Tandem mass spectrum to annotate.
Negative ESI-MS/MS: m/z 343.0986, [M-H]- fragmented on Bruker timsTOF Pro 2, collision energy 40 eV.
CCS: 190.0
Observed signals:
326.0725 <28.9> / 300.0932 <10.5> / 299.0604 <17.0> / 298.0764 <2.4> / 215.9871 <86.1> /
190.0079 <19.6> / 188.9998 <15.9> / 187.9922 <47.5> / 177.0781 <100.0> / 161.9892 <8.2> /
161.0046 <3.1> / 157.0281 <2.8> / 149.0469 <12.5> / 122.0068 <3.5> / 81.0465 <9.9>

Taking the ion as [M-H]-, the neutral mass is 343.0986 + 1.0073 = 344.1059 Da.
Of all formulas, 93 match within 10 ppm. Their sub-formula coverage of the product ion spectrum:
C10H19F2N4O5P -0.7 ppm, 66%
C15H16N6O2S +1.0 ppm, 86%
C14H18ClFN4O3 +2.1 ppm, 86%
C12H17FN6O3S -2.4 ppm, 71%
C13H21N4O3PS -3.8 ppm, 68%
Equal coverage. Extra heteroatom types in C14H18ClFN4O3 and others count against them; C15H16N6O2S stands (+1.0 ppm, RDBE 11).
My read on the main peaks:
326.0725 C15H12N5O2S-, loss of ammonia (H3N)
300.0932 C14H14N5OS-, loss of isocyanic acid (CHNO)
299.0604 C14H11N4O2S-, loss of CH4N2
215.9871 C9H2N3O2S-, loss of C6H13N3
190.0079 C8H4N3OS-, loss of C7H11N3O
187.9922 C8H2N3OS-, loss of C7H13N3O
81.0465 C4H5N2-, loss of C11H10N4O2S
Fragment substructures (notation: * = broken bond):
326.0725 *C(=O)c1cc(-c2csc(NC(=O)c3cc(C)nn3CC)n2)c[nH]1
300.0932 *c1cc(-c2csc(NC(=O)c3cc(C)nn3CC)n2)c[nH]1
215.9871 *C(=O)Nc1nc(-c2c[nH]c(C(*)=O)c2)cs1
190.0079 *c1nc(-c2c[nH]c(C(N)=O)c2)cs1
What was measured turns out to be CCn1nc(C)cc1C(=O)Nc1nc(-c2c[nH]c(C(N)=O)c2)cs1, i.e. C15H16N6O2S.
